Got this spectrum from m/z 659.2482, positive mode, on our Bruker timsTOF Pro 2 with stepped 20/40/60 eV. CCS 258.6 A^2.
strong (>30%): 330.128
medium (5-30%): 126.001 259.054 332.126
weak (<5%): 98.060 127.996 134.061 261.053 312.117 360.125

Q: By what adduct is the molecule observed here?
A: [2M+H]+
Q: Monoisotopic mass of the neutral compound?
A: 329.1198
Q: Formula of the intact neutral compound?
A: C17H19N3O2S
Q: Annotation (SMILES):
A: Cc1nc(C(=O)Nc2cccc(C(=O)N3CCCC3)c2C)cs1
